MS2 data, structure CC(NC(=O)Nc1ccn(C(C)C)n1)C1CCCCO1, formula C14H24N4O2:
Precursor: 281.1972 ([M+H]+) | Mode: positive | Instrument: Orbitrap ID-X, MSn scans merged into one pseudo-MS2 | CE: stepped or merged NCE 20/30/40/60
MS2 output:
41.039 (76), 43.054 (80), 44.049 (53), 55.029 (96), 57.033 (338), 67.029 (48), 82.040 (325), 84.056 (761), 110.035 (999), 113.096 (219), 126.102 (433), 127.061 (87), 130.123 (254), 152.082 (380), 169.108 (368), 281.197 (94)
